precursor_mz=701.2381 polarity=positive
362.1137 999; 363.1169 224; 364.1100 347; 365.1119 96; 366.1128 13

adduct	[2M+Na]+
formula	C17H22ClNO4
instrument	Bruker timsTOF Pro 2
collision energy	40 eV
ccs	260.5
